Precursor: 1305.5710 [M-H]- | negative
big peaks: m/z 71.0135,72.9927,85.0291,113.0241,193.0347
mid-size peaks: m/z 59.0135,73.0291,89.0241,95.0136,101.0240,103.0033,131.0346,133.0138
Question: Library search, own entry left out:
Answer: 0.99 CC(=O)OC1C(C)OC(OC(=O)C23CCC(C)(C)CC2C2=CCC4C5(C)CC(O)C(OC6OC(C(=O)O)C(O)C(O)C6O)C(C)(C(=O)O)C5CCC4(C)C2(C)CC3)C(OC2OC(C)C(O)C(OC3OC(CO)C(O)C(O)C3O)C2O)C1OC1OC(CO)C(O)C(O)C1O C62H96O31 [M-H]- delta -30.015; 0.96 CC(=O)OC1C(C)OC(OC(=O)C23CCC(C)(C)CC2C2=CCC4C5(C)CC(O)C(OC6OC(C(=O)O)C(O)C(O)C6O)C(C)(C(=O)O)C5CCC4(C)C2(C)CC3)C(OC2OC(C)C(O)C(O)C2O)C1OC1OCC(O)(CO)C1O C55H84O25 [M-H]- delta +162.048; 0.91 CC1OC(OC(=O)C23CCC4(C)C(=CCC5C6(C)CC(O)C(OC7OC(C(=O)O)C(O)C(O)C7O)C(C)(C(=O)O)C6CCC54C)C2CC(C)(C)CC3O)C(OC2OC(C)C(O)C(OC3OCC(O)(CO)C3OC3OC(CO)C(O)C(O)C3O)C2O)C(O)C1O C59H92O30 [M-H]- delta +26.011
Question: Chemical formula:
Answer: C61H94O30
Question: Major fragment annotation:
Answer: 113.0241 C5H5O3-; 85.0291 C4H5O2-; 72.9927 C2HO3-
Question: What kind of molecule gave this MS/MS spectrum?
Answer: Prenol lipids / Terpene glycosides
Question: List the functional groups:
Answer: carboxylic acid, ester, alcohol, glycoside
Question: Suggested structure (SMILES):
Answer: CC(=O)OC1C(C)OC(OC(=O)C23CCC(C)(C)CC2C2=CCC4C5(C)CC(O)C(OC6OC(C(=O)O)C(O)C(O)C6O)C(C)(C(=O)O)C5CCC4(C)C2(C)CC3)C(OC2OC(C)C(O)C(OC3OC(CO)C(O)C(O)C3O)C2O)C1OC1OCC(O)(CO)C1O
Question: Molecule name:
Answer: Herniariasaponin 7
Question: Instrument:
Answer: Orbitrap ID-X
Question: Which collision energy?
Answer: NCE 20/45/60 merged
